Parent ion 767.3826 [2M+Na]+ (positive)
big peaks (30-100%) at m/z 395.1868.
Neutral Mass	372.1962
Formula	C20H25FN4O2
Precursor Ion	C40H50F2N8NaO4+
Instrument	Bruker timsTOF Pro 2
Collision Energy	60 eV
Ccs	283.2
